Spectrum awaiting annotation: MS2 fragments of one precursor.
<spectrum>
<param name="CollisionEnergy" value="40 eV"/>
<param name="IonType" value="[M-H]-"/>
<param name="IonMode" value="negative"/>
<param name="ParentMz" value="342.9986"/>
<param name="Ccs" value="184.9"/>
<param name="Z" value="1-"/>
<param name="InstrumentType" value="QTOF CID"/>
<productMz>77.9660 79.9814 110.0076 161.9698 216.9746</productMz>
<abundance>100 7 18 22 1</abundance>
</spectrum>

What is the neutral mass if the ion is [M-H]-? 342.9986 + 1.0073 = 344.0059 Da.
144 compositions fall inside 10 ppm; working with C13H13ClN2O3S2 (+0.8 ppm; RDBE 8).
With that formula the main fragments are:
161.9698 C4H4NO2S2-, loss of C9H8ClNO
110.0076 C5H4NS-, loss of C8H8ClNO3S
79.9814 H2NO2S-, loss of C13H10ClNOS
77.9660 NO2S-, loss of C13H12ClNOS
The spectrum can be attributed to 2-chloro-4-methyl-N-[(5-sulfamoylthiophen-2-yl)methyl]benzamide, C13H13ClN2O3S2, c1cc(S(N)(=O)=O)sc1CNC(=O)c1ccc(C)cc1Cl.
